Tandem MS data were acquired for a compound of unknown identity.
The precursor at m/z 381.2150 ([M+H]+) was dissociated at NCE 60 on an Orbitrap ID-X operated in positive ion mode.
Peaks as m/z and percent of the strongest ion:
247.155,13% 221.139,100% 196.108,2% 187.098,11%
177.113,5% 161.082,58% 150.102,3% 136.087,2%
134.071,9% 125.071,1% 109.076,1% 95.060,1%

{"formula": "C19H24N8O", "smiles": "C1CN(c2nc(C)cc(N3CCOCC3)n2)CCN1c1ccn2nccc2n1"}
